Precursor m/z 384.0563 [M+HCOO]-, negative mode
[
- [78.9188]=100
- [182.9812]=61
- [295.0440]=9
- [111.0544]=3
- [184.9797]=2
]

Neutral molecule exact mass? 339.0582
Which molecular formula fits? C14H18BrN3O2
Functional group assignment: amide; urea; benzene ring; pyrrolidine; aryl bromide
Structural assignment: Cc1cc(Br)ccc1CC(=O)NC1CCN(C(N)=O)C1
MS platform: Bruker timsTOF Pro 2
Collision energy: 40 eV
Collision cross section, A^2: 182.7
